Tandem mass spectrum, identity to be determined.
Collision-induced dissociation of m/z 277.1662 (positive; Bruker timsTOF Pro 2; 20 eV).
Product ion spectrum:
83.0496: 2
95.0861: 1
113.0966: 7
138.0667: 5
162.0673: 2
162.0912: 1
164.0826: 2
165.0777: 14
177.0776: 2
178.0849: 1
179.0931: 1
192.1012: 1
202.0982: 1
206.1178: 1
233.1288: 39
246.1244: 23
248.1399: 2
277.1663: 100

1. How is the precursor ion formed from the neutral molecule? [M+H]+
2. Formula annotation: C14H20N4O2
3. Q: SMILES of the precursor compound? Cc1noc2ncnc(N(C)CCC3CCOCC3)c12
